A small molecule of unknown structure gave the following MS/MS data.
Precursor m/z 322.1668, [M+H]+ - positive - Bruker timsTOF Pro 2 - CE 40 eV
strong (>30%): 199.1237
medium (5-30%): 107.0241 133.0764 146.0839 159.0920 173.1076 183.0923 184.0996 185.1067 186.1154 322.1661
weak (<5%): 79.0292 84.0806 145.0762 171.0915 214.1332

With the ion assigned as [M+H]+, the free molecule has mass 322.1668 - 1.0073 = 321.1595.
Note: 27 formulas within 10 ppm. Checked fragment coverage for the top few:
C18H19N5O +1.8 ppm, 100%
C15H20FN5O2 -1.8 ppm, 100%
C16H24N3O2P -3.4 ppm, 100%
C17H24ClN3O -3.9 ppm, 97%
C15H23N5OS -8.7 ppm, 100%
Rather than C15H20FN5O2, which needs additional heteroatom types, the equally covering C18H19N5O is selected (+1.8 ppm, RDBE 12).
Sub-formulas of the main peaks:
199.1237 C13H15N2+, loss of C5H5N3O
186.1154 C12H14N2+, loss of C6H6N3O
185.1067 C12H13N2+, loss of C6H7N3O
184.0996 C12H12N2+, loss of C6H8N3O
183.0923 C12H11N2+, loss of C6H9N3O
173.1076 C11H13N2+, loss of C7H7N3O
159.0920 C10H11N2+, loss of C8H9N3O
146.0839 C9H10N2+, loss of C9H10N3O
107.0241 C5H3N2O+, loss of C13H17N3
Annotation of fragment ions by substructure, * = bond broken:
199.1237 *CCCC(C*)c1nc2cc(C)ccc2[nH]1
146.0839 *C(*)c1nc2cc(C)ccc2[nH]1
107.0241 *C(=O)c1cncnc1
Solution: 5-methyl-2-[1-(pyrimidine-5-carbonyl)piperidin-3-yl]-1H-1,3-benzodiazole (C18H19N5O), SMILES Cc1ccc2[nH]c(C3CCCN(C(=O)c4cncnc4)C3)nc2c1.
